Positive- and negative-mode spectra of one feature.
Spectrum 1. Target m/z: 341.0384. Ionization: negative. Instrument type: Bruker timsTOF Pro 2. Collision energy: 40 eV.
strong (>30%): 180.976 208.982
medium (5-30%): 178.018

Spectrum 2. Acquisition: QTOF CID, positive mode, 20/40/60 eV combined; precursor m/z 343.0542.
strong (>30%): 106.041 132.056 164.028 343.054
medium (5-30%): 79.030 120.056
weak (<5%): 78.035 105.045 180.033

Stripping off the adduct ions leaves 342.0457 from 341.0384 as [M-H]-, 342.0469 from 343.0542 as [M+H]+.
- Predicted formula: C15H11ClN6S
- What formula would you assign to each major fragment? from the [M+H]+ precursor, 164.028 C7H6N3S+; 132.056 C7H6N3+; 120.056 C6H6N3+
- In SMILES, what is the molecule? Clc1ccc(-c2nnc(SCc3cn4cccnc4n3)[nH]2)cc1
